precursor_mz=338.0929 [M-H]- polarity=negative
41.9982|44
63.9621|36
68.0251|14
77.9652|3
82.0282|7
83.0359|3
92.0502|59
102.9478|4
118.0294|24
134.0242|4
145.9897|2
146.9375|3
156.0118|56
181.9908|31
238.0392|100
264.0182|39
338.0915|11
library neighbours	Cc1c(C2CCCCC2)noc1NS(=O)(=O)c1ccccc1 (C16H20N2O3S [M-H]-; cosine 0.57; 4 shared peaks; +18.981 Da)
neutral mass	339.1001
formula	C13H17N5O4S
diagnostic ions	41.9982 = cyanate
rdbe	8
groups	sulfonamide; carbamate; benzene ring
smiles	CCCCOC(=O)Nc1ccc(S(=O)(=O)Nn2cnnc2)cc1
instrument	Orbitrap ID-X, MSn scans merged into one pseudo-MS2
collision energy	merged NCE 20/40/45/60
